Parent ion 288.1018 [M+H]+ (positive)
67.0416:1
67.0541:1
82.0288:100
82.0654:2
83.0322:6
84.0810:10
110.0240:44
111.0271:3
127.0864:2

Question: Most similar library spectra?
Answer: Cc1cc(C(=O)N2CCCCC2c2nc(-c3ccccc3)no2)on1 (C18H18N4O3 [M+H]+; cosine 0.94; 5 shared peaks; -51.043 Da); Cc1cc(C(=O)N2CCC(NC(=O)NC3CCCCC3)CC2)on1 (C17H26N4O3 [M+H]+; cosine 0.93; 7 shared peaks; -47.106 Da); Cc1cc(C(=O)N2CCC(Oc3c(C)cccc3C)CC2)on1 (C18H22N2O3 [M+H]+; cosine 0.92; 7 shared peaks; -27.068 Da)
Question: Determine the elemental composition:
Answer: C11H17N3O4S
Question: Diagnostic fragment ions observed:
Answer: 84.0810 = tetrahydropyridinium (piperidine type)
Question: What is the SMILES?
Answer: Cc1cc(C(=O)N2CCCC(NS(C)(=O)=O)C2)on1
Question: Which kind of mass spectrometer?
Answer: Bruker timsTOF Pro 2
Question: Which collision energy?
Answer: 60 eV
Question: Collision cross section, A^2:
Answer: 161.1
